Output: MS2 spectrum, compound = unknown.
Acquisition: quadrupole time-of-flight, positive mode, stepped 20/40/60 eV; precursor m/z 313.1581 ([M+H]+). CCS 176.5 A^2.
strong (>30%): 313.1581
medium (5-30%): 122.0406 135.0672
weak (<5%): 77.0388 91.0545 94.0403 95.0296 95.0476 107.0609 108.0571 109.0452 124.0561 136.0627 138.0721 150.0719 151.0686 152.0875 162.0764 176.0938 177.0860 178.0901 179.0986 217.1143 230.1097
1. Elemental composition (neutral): C16H17FN6
2. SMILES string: N1(c2ccccc2F)CCN(c2ccc3nnc(C)n3n2)CC1
3. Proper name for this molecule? 1-(2-fluorophenyl)-4-{3-methyl-[1,2,4]triazolo[4,3-b]pyridazin-6-yl}piperazine
